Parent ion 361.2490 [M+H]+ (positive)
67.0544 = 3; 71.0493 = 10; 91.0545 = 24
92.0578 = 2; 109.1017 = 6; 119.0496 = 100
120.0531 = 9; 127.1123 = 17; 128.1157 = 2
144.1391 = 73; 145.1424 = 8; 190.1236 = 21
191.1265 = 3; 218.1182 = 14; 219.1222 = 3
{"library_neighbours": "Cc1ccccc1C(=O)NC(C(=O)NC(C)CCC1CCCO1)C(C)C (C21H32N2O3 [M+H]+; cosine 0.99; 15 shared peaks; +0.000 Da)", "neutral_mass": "360.2413", "formula": "C21H32N2O3", "smiles": "Cc1ccc(C(=O)NC(C(=O)NC(C)CCC2CCCO2)C(C)C)cc1", "instrument": "Bruker timsTOF Pro 2", "collision_energy": "stepped 20/40/60 eV", "ccs": "192.7"}
